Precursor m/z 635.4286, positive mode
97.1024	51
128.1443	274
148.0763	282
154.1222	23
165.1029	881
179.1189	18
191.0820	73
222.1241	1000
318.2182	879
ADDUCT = [2M+H]+
FORMULA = C18H27N3O2
PRECURSOR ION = C36H55N6O4+
SMILES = CC(=O)Nc1cccc(CNC(=O)N(C)C2CCCCCC2)c1
INSTRUMENT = Bruker timsTOF Pro 2
COLLISION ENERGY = 40 eV
CCS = 251.8
